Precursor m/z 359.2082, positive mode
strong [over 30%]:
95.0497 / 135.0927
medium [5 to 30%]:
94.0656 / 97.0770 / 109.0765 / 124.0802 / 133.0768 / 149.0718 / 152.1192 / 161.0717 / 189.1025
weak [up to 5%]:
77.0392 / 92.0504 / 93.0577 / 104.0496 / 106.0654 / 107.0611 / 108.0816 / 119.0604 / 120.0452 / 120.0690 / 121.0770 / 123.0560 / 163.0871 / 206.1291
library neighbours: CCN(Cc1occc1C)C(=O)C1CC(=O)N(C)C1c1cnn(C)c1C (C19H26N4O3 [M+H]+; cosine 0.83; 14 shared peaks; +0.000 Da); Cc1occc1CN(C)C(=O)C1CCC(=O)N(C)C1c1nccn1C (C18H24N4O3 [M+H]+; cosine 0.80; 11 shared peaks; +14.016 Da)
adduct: [M+H]+
formula: C19H26N4O3
smiles: CCN1C(=O)CC(C(=O)N(C)Cc2occc2C)C1c1cnn(C)c1C
instrument: Bruker timsTOF Pro 2
collision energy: 60 eV
ccs: 187.9
